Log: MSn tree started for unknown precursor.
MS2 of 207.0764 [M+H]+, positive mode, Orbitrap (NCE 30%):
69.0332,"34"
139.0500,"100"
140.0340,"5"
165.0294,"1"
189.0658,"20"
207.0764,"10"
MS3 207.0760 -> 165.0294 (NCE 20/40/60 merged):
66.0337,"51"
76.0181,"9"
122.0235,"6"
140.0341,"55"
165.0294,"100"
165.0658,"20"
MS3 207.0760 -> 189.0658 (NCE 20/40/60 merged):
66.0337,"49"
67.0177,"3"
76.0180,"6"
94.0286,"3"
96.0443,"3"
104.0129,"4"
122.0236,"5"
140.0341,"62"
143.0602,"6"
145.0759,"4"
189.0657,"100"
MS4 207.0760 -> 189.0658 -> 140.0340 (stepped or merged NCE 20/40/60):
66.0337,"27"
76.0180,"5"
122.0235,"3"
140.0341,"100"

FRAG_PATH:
C10H11N2O3+ -(C3H6)-> C7H5N2O3+
C10H11N2O3+ -(H2O)-> C10H9N2O2+
Formula: C10H10N2O3
Smiles: O=C(O)c1ccnc(NC(=O)C2CC2)c1
